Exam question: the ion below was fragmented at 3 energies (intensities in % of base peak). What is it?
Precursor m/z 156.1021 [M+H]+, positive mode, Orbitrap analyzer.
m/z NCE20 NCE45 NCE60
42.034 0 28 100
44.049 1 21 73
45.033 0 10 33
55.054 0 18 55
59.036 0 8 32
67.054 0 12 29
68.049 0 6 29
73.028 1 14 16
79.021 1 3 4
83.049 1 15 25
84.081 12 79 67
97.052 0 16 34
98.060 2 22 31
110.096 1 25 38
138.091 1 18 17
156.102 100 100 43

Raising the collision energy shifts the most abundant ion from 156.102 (C8H14NO2+) to 42.034 (C2H4N+).
1. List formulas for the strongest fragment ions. 138.091 C8H12NO+, 110.096 C7H12N+, 98.060 C5H8NO+, 97.052 C5H7NO+, 84.081 C5H10N+, 83.049 C5H7O+, 68.049 C4H6N+, 67.054 C5H7+
2. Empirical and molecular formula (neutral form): C8H13NO2
3. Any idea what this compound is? Scopine
4. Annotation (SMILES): C1(O)CC2C3OC3C(C1)N2C
